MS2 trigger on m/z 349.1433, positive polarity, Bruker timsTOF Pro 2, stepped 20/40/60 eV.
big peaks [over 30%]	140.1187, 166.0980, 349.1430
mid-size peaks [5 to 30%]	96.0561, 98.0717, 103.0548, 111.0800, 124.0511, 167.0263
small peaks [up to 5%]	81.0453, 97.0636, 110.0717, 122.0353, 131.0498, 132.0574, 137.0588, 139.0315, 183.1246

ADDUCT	[M+H]+
CANDIDATE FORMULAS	C20H22F2OS (+0.2 ppm), C17H21ClN4O2 (+2.1 ppm), C10H18ClFN10O (+6.5 ppm), C12H23F3N2O4S (+8.5 ppm); 83 CHNOPSFCl formulas within 10 ppm
FORMULA	C17H21ClN4O2
SMILES	CCCc1cc(NC(=O)NC2CCOc3c(Cl)cccc32)n(C)n1
